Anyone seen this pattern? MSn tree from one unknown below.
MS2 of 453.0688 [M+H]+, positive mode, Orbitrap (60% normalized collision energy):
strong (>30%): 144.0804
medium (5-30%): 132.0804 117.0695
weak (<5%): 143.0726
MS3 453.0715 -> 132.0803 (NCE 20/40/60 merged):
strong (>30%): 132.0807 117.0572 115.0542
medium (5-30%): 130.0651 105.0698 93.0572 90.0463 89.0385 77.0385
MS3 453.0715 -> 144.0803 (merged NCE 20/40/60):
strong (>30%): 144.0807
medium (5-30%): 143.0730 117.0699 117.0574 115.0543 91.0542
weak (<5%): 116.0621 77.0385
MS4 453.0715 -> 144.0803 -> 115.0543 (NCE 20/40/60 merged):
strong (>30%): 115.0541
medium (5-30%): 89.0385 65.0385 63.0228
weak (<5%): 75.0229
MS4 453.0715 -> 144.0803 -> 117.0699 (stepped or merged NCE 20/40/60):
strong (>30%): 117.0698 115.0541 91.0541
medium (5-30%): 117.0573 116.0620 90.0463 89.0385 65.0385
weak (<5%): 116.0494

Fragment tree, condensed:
C20H22ClN2O4S2+ -(C11H12ClNO4S2)-> C9H10N+
C20H22ClN2O4S2+ -(C10H12ClNO4S2)-> C10H10N+ -(CH3N)-> C9H7+
C20H22ClN2O4S2+ -(C10H12ClNO4S2)-> C10H10N+ -(CHN)-> C9H9+
formula: C20H21ClN2O4S2
smiles: c1cc(S(=O)(=O)C2CS(=O)(=O)CC2NCCc2c[nH]c3ccccc23)ccc1Cl
